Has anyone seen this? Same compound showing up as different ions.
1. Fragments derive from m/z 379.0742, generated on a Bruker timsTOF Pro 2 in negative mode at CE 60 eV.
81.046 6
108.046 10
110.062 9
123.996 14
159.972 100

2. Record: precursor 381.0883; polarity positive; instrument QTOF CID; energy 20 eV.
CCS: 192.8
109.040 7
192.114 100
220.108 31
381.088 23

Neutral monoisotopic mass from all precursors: 380.0815 from 379.0742 as [M-H]-, 380.0810 from 381.0883 as [M+H]+.
FORMULA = C17H18Cl2N4O2
FRAGMENTS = from the [M-H]- precursor, 159.972 C6H4Cl2N-, 123.996 C6H3ClN-, 110.062 C6H8NO-, 108.046 C6H6NO-, 81.046 C4H5N2-
SMILES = Cn1nccc1C(=O)N1CCCCC1C(=O)Nc1ccc(Cl)cc1Cl
